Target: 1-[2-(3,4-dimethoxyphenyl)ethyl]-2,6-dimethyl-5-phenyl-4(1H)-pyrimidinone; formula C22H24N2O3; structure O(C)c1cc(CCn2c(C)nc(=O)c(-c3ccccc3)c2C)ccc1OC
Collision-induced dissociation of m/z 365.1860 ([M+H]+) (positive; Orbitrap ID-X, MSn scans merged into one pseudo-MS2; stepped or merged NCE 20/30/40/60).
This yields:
over 30%: 150.0675 [C9H10O2+],165.0910 [C10H13O2+] | 5 to 30%: 51.0229,65.0385,77.0385 [C6H5+],79.0541 [C6H7+],91.0542 [C7H7+],95.0491 [C6H7O+],103.0541 [C8H7+],105.0698 [C8H9+],107.0490 [C7H7O+],119.0491 [C8H7O+],121.0647 [C8H9O+],133.0647 [C9H9O+],134.0725 [C9H10O+],135.0440 [C8H7O2+] | up to 5%: 78.0463 [C6H6+],118.0412 [C8H6O+],120.0569 [C8H8O+],365.1858 [C22H25N2O3+]
